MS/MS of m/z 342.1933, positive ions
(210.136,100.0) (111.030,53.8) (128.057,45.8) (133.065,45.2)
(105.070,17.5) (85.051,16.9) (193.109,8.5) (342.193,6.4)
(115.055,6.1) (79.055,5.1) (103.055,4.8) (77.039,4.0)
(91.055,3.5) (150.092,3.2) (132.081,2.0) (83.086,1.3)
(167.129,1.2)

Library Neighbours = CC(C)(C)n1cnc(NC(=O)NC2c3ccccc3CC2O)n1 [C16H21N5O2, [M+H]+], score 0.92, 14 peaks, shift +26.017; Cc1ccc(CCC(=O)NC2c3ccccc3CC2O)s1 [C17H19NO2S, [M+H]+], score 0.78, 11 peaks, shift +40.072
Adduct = [M+H]+
Candidate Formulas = C18H23N5O2 (+2.5 ppm), C18H31NOS2 (+3.9 ppm), C13H29FN3O4P (-5.7 ppm), C17H27NO6 (+6.4 ppm), C23H23N3 (-9.3 ppm); 32 CHNOPSFCl formulas within 10 ppm
Formula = C18H23N5O2
Diagnostic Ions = 91.055 = benzyl/tropylium; 77.039 = phenyl
Smiles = O=C(Nc1ncn(C2CCCCC2)n1)NC1c2ccccc2CC1O
Instrument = Bruker timsTOF Pro 2
Collision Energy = 20/40/60 eV combined
Ccs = 189.7
